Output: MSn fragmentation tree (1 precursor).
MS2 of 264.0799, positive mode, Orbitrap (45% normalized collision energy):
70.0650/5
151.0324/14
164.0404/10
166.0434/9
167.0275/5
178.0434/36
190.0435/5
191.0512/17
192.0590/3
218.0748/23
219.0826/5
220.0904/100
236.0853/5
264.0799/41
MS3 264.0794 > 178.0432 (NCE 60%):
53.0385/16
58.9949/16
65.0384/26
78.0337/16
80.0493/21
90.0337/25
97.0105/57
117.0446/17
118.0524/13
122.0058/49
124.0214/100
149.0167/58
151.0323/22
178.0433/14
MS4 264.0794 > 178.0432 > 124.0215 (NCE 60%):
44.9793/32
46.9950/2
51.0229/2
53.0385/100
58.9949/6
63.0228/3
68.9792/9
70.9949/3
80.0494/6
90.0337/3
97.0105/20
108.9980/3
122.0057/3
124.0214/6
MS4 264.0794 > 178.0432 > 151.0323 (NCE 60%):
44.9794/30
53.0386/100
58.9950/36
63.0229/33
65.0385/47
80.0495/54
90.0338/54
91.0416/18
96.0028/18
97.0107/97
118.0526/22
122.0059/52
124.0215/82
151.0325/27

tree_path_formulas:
C12H14N3O2S+ -(C4H6O2)-> C8H8N3S+ -(C2H2N2)-> C6H6NS+
C12H14N3O2S+ -(C4H6O2)-> C8H8N3S+ -(CHN)-> C7H7N2S+
Q: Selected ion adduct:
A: [M+H]+
Q: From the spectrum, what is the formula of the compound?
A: C12H13N3O2S
Q: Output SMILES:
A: Cc1cc2c(N3CCCC3C(=O)O)ncnc2s1
